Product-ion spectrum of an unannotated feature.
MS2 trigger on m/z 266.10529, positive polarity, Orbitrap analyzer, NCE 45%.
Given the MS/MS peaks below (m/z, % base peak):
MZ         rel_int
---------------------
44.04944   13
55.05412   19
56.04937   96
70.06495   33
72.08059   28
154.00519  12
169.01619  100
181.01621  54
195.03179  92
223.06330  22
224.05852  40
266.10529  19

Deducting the [M+H]+ adduct from the precursor gives 266.10529 - 1.0073 = 265.0980 Da.
10 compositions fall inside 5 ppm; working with C13H16ClN3O (-0.7 ppm; RDBE 7).
Identify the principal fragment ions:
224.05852 C10H11ClN3O+, loss of C3H6
223.06330 C11H12ClN2O+, loss of C2H5N
195.03179 C9H8ClN2O+, loss of C4H9N
181.01621 C8H6ClN2O+, loss of C5H11N
169.01619 C7H6ClN2O+, loss of C6H11N
72.08059 C4H10N+, loss of C9H7ClN2O
70.06495 C4H8N+, loss of C9H9ClN2O
56.04937 C3H6N+, loss of C10H11ClN2O
55.05412 C4H7+, loss of C9H10ClN3O
What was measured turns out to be CC1CCN(c2nc3cc(Cl)ccc3o2)CCN1, i.e. C13H16ClN3O.
